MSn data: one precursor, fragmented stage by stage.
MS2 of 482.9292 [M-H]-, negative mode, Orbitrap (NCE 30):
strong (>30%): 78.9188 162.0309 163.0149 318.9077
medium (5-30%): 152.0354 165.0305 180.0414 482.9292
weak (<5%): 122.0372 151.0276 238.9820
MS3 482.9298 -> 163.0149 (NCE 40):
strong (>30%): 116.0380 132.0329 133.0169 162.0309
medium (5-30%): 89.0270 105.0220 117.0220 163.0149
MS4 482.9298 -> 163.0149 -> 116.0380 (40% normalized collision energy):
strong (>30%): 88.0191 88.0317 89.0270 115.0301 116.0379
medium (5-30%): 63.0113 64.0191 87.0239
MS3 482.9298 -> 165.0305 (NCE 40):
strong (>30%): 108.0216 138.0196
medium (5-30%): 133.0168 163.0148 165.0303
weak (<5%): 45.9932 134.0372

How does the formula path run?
C16H13Br2N4O4- -(C9H10Br2N2O)-> C7H3N2O3-
C16H13Br2N4O4- -(C9H8Br2N2O)-> C7H5N2O3-
formula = C16H14Br2N4O4
name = L67
smiles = Cc1c(Br)cc(NCC(=O)NN=Cc2cc([N+](=O)[O-])ccc2O)cc1Br
